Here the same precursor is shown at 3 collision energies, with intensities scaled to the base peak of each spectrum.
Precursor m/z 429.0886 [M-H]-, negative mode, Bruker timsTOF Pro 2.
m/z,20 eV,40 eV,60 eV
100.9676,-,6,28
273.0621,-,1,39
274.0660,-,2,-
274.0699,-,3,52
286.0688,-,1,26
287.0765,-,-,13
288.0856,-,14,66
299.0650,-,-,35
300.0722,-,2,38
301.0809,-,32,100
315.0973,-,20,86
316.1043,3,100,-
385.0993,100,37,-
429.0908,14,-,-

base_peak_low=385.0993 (C21H16F3N2S-); base_peak_high=301.0809 (C19H13N2S-)
Fragments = 385.0993 C21H16F3N2S-, 316.1043 C20H16N2S-, 301.0809 C19H13N2S-, 300.0722 C19H12N2S-, 299.0650 C19H11N2S-, 288.0856 C19H14NS-, 274.0699 C18H12NS-, 100.9676 CF3S-
Formula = C22H17F3N2O2S
Smiles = CN1CC(=Cc2ccc(SC(F)(F)F)cc2)c2nc3ccccc3c(C(=O)O)c2C1
